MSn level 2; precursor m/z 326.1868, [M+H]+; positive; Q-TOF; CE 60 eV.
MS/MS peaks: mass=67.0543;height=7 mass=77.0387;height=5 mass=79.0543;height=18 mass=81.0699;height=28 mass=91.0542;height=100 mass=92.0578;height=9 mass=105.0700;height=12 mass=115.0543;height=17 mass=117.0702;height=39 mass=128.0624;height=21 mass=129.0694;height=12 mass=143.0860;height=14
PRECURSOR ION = C19H24N3O2+
DIAGNOSTIC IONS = 91.0542 = benzyl/tropylium; 77.0387 = phenyl
FORMULA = C19H23N3O2
RDBE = 10
SMILES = CC(NC(=O)C1(Cc2ccccc2)CC2CCC1C2)c1ncon1
